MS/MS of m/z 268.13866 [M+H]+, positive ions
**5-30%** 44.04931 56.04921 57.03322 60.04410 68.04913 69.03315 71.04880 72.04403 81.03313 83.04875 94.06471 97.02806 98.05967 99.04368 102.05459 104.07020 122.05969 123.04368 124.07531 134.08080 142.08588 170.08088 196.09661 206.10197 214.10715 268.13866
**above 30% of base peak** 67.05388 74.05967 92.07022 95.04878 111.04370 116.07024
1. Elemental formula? C10H21NO7
2. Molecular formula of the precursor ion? C10H22NO7+
3. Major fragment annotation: 134.08080 C5H12NO3+, 123.04368 C7H7O2+, 116.07024 C5H10NO2+, 111.04370 C6H7O2+, 98.05967 C5H8NO+, 92.07022 C3H10NO2+, 74.05967 C3H8NO+, 72.04403 C3H6NO+
4. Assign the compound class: Organooxygen compounds / Alcohols and polyols
5. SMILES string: OCC(CO)NC1CC(O)(CO)C(O)C(O)C1O
6. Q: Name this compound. voglibose
7. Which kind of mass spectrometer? Orbitrap ID-X
8. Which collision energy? NCE 45%
